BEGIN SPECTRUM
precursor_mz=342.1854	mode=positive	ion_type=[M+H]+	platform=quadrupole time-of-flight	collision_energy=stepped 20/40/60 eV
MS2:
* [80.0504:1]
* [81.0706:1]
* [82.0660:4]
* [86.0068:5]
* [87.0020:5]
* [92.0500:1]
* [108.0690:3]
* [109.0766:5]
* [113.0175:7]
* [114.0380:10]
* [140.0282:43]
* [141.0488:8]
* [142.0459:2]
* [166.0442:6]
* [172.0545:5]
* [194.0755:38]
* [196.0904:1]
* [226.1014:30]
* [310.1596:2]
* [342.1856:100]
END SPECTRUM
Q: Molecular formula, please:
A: C16H27N3O3S
Q: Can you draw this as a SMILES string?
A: COCCc1nsc(N2CCC(OCC3CCCCO3)CC2)n1
